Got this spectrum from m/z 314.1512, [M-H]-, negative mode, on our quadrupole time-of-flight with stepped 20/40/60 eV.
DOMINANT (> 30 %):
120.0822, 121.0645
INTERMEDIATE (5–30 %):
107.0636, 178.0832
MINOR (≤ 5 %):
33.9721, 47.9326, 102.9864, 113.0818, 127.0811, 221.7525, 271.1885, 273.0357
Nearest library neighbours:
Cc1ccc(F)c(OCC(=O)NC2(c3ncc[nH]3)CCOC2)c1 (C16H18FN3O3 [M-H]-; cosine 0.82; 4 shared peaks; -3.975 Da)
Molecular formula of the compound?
C17H21N3O3
Assigned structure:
Cc1ccc(OCC(=O)NC2(c3ncc[nH]3)CCOC2)cc1C
